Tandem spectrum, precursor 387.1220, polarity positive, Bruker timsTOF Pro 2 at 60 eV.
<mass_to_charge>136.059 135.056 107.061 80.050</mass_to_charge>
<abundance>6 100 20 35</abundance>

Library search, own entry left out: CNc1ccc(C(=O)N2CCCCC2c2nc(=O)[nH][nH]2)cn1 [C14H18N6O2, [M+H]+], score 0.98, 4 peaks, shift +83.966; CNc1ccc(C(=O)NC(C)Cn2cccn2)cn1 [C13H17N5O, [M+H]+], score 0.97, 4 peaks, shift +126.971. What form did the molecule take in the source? [M+H]+. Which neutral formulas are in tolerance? C17H21ClF2N4S (+1.0 ppm), C18H11FN10 (-1.3 ppm), C15H17F3N6OS (+2.7 ppm), C15H20F2N6S2 (-3.0 ppm), C19H22Cl2F2N2 (+5.0 ppm); 150 CHNOPSFCl formulas within 10 ppm. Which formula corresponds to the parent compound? C15H17F3N6OS. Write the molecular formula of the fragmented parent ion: C15H18F3N6OS+. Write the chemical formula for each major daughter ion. 135.056 C7H7N2O+, 107.061 C6H7N2+. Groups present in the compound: amide, pyridine, trifluoromethyl. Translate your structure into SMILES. CNc1ccc(C(=O)N2CCCN(c3nnc(C(F)(F)F)s3)CC2)cn1.
